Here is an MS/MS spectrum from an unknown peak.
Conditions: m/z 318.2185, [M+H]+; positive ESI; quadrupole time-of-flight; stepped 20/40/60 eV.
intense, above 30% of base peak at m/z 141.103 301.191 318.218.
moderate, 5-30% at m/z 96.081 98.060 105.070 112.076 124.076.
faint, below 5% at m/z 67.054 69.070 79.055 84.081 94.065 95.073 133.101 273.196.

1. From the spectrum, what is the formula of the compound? C18H27N3O2
2. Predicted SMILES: Cc1ccccc1CC(C)NC(=O)CN1CCC(C(N)=O)CC1
3. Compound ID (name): 1-({[1-(2-methylphenyl)propan-2-yl]carbamoyl}methyl)piperidine-4-carboxamide
